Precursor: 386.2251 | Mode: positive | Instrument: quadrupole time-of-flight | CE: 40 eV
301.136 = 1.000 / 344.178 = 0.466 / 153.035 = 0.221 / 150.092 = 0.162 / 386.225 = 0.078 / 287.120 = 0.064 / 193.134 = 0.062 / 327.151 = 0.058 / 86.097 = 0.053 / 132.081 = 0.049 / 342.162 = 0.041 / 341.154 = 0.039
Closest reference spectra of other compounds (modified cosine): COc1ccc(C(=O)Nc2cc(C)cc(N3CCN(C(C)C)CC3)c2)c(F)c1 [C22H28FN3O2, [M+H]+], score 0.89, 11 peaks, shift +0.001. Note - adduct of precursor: [M+H]+. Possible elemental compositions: C12H29F2N9OS (-1.5 ppm), C22H28FN3O2 (+3.3 ppm), C19H32FN3O2S (-5.5 ppm), C18H37Cl2NO3 (+7.2 ppm), C15H25F2N9O (+7.3 ppm); 50 CHNOPSFCl formulas within 10 ppm. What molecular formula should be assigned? C22H28FN3O2. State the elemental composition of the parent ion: C22H29FN3O2+. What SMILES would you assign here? COc1cccc(C(=O)Nc2cc(C)cc(N3CCN(C(C)C)CC3)c2)c1F.
